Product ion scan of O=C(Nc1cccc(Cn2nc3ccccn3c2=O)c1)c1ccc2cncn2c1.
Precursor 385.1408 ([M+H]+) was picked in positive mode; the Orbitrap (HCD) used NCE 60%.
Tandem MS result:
strong (>30%): 248.0821 [C15H10N3O+] 247.0743
medium (5-30%): 249.0899 195.0918 250.0978 [C15H12N3O+] 223.0869 132.0443 [C8H6NO+] 196.0758 246.0667 222.1031 [C14H12N3+] 145.0396 [C8H5N2O+] 205.0763 168.0810 154.0650 96.0442 208.0633 [C13H8N2O+]
